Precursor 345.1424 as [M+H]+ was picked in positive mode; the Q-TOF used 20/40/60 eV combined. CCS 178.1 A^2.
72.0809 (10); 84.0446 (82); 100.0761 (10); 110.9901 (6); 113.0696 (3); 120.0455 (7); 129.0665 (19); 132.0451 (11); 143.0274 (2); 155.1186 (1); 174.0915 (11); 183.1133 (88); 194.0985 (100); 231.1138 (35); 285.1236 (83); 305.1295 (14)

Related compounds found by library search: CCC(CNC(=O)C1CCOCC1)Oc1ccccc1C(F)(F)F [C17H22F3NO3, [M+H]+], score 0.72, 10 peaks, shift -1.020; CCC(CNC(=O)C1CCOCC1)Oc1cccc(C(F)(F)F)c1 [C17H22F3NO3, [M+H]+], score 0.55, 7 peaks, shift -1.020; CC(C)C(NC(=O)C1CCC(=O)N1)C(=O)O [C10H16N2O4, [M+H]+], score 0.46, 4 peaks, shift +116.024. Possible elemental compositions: C18H23ClF2O2 (-1.0 ppm), C16H19F3N2O3 (+1.0 ppm), C21H22ClFO (+2.3 ppm), C21H25ClS (-4.1 ppm); 70 CHNOPSFCl formulas within 10 ppm. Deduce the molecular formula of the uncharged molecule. C16H19F3N2O3. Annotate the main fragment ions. 305.1295 C16H18FN2O3+; 285.1236 C16H17N2O3+; 183.1133 C9H15N2O2+; 129.0665 C5H9N2O2+; 84.0446 C4H6NO+. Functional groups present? amide, lactam, benzene ring, trifluoromethyl. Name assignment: (2R)-5-oxo-N-{2-[2-(trifluoromethyl)phenoxy]butyl}pyrrolidine-2-carboxamide. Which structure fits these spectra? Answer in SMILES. C1CC(=O)NC1C(=O)NCC(CC)Oc1ccccc1C(F)(F)F.
